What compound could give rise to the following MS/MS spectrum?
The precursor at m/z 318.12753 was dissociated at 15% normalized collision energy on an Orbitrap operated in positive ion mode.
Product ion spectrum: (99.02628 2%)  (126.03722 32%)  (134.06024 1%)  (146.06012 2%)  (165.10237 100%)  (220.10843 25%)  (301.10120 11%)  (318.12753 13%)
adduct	[M+H]+
precursor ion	C16H20N3O2S+
formula	C16H19N3O2S
groups	amide, primary amine, benzene ring, thiophene
smiles	CNC(=O)c1ccc(NC(=O)C(N)Cc2cccs2)c(C)c1
